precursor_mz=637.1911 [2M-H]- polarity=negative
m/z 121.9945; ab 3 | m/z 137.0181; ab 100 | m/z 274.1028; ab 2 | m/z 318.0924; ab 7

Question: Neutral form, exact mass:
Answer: 319.0991
Question: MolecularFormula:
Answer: C15H17N3O3S
Question: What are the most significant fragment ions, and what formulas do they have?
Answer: 137.0181 C6H5N2S-
Question: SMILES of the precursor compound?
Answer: Cc1cn2cc(C(=O)N3CC(C(=O)O)C(C4CC4)C3)sc2n1
Question: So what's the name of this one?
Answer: rac-(3R,4R)-4-cyclopropyl-1-{6-methylimidazo[2,1-b][1,3]thiazole-2-carbonyl}pyrrolidine-3-carboxylic acid
Question: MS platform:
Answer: Bruker timsTOF Pro 2
Question: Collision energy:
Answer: 60 eV
Question: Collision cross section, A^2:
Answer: 245.2
